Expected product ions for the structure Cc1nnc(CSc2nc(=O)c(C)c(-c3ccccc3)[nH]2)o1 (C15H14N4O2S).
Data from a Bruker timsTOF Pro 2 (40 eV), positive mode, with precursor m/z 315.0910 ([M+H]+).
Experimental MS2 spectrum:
High, > 30 %: 117.071, 217.044, 231.059
Mid, 5–30 %: 91.055, 105.034, 115.055, 160.077, 172.076, 185.072, 186.078, 187.086, 197.072, 199.087, 200.095, 202.033, 211.087, 219.059, 227.082, 281.103, 282.110
Ion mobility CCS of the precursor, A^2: 168.6
